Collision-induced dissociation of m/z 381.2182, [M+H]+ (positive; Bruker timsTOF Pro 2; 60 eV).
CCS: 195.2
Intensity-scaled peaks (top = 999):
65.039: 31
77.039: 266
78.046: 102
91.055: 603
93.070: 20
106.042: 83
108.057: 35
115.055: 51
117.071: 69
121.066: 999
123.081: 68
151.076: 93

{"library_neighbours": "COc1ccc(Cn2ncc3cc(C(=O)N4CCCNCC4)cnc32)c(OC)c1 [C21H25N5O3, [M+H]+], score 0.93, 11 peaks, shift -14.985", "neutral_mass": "380.2100", "candidate_formulas": "C23H28N2O3 (+2.4 ppm), C15H29F5N2O3 (+2.9 ppm), C13H26F6N6 (-3.7 ppm); 52 CHNOPSFCl formulas within 10 ppm", "formula": "C23H28N2O3", "fragments": "151.076 C9H11O2+, 123.081 C8H11O+, 121.066 C8H9O+, 117.071 C9H9+, 106.042 C7H6O+, 91.055 C7H7+, 78.046 C6H6+, 77.039 C6H5+", "smiles": "COc1ccc(OC)c(CN2CCN(C(=O)C3(c4ccccc4)CC3)CC2)c1"}
